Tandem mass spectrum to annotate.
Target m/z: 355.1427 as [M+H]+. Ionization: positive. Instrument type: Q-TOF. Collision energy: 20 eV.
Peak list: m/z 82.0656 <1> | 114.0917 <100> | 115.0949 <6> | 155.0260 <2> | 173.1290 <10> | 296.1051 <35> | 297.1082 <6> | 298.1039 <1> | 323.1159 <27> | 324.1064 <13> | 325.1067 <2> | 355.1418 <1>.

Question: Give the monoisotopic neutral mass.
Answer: 354.1346
Question: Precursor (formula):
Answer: C17H24ClN2O4+
Question: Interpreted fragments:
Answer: 323.1159 C16H20ClN2O3+, 296.1051 C15H19ClNO3+, 114.0917 C6H12NO+
Question: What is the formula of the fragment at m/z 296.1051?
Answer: C15H19ClNO3+
Question: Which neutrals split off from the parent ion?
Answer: CH4O (methanol) to 323.1159
Question: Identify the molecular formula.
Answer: C17H23ClN2O4
Question: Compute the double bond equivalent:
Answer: 7
Question: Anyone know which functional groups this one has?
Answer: amide; methoxy; benzene ring; pyrrolidine; aryl chloride
Question: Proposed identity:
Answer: 1-[2-(2-chloro-3-methoxyphenyl)acetyl]-2-(methoxymethyl)-N-methylpyrrolidine-2-carboxamide
Question: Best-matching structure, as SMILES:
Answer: CNC(=O)C1(COC)CCCN1C(=O)Cc1cccc(OC)c1Cl
